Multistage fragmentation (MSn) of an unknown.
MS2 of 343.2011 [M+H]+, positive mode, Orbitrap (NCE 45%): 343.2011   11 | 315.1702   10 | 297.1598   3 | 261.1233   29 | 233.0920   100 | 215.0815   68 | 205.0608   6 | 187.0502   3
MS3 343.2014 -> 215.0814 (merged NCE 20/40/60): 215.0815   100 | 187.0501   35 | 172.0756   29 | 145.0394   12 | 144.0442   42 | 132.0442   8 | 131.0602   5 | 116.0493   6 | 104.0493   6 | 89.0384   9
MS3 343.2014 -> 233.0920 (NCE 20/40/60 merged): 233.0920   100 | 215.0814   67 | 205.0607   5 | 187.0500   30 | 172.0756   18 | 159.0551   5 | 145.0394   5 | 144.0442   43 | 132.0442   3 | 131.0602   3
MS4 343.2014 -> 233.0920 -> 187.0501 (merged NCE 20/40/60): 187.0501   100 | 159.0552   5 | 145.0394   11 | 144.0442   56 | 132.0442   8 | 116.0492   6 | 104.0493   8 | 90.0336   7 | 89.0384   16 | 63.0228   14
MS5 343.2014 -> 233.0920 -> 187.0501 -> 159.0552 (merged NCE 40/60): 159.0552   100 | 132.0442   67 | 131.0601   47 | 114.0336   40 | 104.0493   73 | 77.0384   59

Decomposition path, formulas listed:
C20H27N2O3+ -(C8H16O)-> C12H11N2O2+
C20H27N2O3+ -(C8H14)-> C12H13N2O3+ -(C2H6O)-> C10H7N2O2+ -(CO)-> C9H7N2O+
Anyone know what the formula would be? C20H26N2O3. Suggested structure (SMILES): O=C(OCC)c1cnc2ccc(OCC)cc2c1NC1CCCCC1.
